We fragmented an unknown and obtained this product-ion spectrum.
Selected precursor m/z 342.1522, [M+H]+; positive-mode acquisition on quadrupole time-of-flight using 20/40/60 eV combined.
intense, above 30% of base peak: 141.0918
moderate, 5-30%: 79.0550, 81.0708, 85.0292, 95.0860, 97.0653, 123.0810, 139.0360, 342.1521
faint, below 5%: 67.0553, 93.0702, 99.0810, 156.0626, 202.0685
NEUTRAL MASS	341.1439
PRECURSOR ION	C17H22F2NO4+
FRAGMENTS	141.0918 C8H13O2+, 123.0810 C8H11O+, 81.0708 C6H9+
FORMULA	C17H21F2NO4
SMILES	CC(NC(=O)CCC1CCCCO1)(C(=O)O)c1cc(F)ccc1F
